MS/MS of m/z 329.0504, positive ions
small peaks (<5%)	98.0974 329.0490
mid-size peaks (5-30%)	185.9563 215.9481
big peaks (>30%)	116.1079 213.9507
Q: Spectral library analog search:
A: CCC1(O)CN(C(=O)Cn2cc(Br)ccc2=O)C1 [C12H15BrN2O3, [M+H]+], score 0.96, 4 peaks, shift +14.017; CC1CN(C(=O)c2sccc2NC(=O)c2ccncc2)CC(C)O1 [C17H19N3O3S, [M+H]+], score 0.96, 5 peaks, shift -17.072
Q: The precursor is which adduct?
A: [M+H]+
Q: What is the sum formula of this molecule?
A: C13H17BrN2O3
Q: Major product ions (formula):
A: 213.9507 C7H5BrNO2+; 185.9563 C6H5BrNO+; 116.1079 C6H14NO+
Q: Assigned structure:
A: C1(O)CCCN(C(=O)Cn2cc(Br)ccc2=O)CC1
Q: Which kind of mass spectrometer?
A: Bruker timsTOF Pro 2
Q: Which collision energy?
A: 20 eV
Q: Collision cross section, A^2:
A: 162.8
